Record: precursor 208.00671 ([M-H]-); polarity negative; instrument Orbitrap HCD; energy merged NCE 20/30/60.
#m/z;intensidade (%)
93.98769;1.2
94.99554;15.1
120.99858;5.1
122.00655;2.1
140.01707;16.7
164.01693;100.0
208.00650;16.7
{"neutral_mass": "209.0147", "precursor_ion": "C9H6NO3S-", "fragments": "164.01693 C8H6NOS-, 140.01707 C6H6NOS-, 120.99858 C6H3NS-", "neutral_losses": "CO2 (carbon dioxide) to 164.01693", "formula": "C9H7NO3S", "rdbe": "7", "groups": "carboxylic acid, lactam, thioether, benzene ring", "smiles": "O=C1CSc2ccc(C(=O)O)cc2N1"}
